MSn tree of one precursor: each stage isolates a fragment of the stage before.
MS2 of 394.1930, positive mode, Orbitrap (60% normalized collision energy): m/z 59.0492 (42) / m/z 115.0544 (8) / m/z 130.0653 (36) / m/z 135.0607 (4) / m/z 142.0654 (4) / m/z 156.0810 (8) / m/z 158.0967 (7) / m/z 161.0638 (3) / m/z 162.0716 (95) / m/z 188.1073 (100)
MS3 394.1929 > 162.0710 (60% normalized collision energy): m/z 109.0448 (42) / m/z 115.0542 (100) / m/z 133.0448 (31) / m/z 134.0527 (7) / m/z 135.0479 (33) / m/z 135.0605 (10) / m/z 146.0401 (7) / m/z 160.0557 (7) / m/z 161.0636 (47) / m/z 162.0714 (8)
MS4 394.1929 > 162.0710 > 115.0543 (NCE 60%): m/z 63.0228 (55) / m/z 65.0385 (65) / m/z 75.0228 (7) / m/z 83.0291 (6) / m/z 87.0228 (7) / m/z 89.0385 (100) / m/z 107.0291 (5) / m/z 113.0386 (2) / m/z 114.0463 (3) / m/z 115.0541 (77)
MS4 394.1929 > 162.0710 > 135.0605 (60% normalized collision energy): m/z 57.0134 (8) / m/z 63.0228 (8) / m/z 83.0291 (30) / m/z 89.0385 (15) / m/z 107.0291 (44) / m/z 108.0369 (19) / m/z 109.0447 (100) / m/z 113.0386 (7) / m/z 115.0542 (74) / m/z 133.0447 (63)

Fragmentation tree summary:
C23H25FN3O2+ -(C13H16N2O2)-> C10H9FN+ -(CH2FN)-> C9H7+
C23H25FN3O2+ -(C13H16N2O2)-> C10H9FN+ -(CHN)-> C9H8F+
{"adduct": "[M+H]+", "formula": "C23H24FN3O2", "name": "N-[2-(5-fluoro-1H-indol-3-yl)ethyl]-2-[1-(2-methoxyethyl)-1H-indol-3-yl]acetamide", "smiles": "COCCn1cc(CC(=O)NCCc2c[nH]c3ccc(F)cc23)c2ccccc21"}
